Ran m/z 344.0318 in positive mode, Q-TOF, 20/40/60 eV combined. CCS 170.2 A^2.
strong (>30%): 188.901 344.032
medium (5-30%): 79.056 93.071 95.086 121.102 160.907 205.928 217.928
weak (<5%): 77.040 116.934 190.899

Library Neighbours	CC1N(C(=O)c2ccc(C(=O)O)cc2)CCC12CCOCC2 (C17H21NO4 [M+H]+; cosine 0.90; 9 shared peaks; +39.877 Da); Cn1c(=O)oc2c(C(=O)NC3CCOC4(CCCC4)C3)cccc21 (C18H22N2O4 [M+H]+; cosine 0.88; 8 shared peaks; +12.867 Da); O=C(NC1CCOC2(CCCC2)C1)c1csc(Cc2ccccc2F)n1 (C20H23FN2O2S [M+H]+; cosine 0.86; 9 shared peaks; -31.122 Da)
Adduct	[M+H]+
Formula	C14H18BrNO2S
Fragments	205.928 C5H5BrNOS+; 188.901 C5H2BrOS+; 160.907 C4H2BrS+; 121.102 C9H13+; 95.086 C7H11+
Rdbe	6
Smiles	N(CC1CCC12CCOCC2)C(=O)c1cc(Br)cs1
Name	4-bromo-N-({7-oxaspiro[3.5]nonan-1-yl}methyl)thiophene-2-carboxamide
